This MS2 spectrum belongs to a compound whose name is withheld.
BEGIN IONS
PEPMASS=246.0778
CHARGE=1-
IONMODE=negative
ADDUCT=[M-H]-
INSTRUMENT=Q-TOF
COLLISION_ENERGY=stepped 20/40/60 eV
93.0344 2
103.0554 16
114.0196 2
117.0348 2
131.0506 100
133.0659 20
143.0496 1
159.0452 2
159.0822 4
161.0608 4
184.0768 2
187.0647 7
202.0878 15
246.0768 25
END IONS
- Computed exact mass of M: 247.0845
- Formula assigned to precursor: C13H12NO4-
- Fragment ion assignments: 202.0878 C12H12NO2-, 187.0647 C11H9NO2-, 161.0608 C10H9O2-, 133.0659 C9H9O-, 131.0506 C9H7O-, 103.0554 C8H7-
- formula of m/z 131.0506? C9H7O-
- Losses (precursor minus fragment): CO2 (carbon dioxide) to 202.0878
- Chemical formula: C13H13NO4
- Hydrogen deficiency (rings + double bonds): 8
- Moieties: carboxylic acid; amide; benzene ring; furan
- What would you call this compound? 2-[(3-methyl-1-benzofuran-2-yl)formamido]propanoic acid
- Annotated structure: Cc1c(C(=O)NC(C)C(=O)O)oc2ccccc12
